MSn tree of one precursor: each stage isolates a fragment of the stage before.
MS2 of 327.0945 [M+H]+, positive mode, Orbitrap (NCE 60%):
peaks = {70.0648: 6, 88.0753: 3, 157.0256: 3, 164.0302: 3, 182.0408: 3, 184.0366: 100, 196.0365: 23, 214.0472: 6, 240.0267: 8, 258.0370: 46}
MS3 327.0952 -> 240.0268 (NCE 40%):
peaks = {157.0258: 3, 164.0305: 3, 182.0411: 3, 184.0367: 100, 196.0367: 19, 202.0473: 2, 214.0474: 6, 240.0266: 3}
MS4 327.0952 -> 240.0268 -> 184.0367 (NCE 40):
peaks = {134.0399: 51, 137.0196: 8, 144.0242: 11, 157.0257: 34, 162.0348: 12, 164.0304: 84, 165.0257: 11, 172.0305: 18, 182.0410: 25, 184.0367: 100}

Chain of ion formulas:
C15H14F3N2O3+ -(C4H9NO)-> C11H5F3NO2+ -(C2O2)-> C9H5F3N+
Composition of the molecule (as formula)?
C15H13F3N2O3
Structure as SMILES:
CC1(O)CN(C(=O)c2cc3ccc(C(F)(F)F)cc3[nH]c2=O)C1
